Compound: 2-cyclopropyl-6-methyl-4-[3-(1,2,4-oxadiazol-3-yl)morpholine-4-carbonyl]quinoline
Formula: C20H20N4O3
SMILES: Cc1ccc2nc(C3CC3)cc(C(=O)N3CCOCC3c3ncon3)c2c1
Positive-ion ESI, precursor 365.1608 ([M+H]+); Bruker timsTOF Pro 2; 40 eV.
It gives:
{"peak_list": [[183.105, 100], [182.097, 74], [210.092, 45], [295.145, 45], [365.162, 28], [252.115, 23], [167.073, 16], [322.157, 15]]}
CCS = 188.2
